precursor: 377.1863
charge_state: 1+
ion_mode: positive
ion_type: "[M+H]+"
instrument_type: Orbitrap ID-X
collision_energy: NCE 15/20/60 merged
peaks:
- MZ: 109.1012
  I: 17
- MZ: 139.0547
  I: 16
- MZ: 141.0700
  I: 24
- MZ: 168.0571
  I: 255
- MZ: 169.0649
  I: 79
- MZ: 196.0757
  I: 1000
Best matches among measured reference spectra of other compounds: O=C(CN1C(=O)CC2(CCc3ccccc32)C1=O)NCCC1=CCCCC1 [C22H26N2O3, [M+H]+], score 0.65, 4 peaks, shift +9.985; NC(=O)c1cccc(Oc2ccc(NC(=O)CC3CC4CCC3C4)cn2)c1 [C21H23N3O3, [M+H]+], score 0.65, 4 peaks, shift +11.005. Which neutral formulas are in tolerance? C17H29ClF4O2 (-0.5 ppm), C23H24N2O3 (+0.9 ppm), C20H25FN2O4 (-2.2 ppm), C10H27Cl2FN10 (+2.4 ppm), C18H25ClN6O (+3.2 ppm); 39 CHNOPSFCl formulas within 5 ppm. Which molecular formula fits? C23H24N2O3. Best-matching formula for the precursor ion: C23H25N2O3+. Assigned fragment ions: 196.0757 C13H10NO+; 169.0649 C12H9O+; 168.0571 C12H8O+. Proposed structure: CC12CCC(C(=O)N(CNc3ccc4c(c3)oc3ccccc34)C1=O)C2(C)C. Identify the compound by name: 3-[(dibenzo[b,d]furan-3-ylamino)methyl]-1,8,8-trimethyl-3-azabicyclo[3.2.1]octane-2,4-dione.
